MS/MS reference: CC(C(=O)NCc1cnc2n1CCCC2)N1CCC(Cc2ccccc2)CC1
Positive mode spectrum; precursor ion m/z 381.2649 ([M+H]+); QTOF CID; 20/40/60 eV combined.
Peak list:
intense (30-100%): [135.092 [C8H11N2+]	178.134 [C10H16N3+]	381.266 [C23H33N4O+]]
moderate (5-30%): [123.092 [C7H11N2+]	150.104 [C8H12N3+]	152.119 [C8H14N3+]	162.103 [C9H12N3+]	180.113 [C9H14N3O+]	202.159 [C14H20N+]	206.129 [C11H16N3O+]]
faint (0-5%): [91.054 [C7H7+]	178.098 [C9H12N3O+]]
